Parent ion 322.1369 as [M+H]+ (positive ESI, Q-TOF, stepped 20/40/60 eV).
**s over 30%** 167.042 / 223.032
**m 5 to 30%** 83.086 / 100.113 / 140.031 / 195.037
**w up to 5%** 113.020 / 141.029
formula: C16H17F2N3O2
fragments: 223.032 C10H5F2N2O2+, 167.042 C8H5F2N2+, 100.113 C6H14N+
smiles: CC1(C)CCCN1C(=O)Cn1c(=O)cnc2cc(F)c(F)cc21
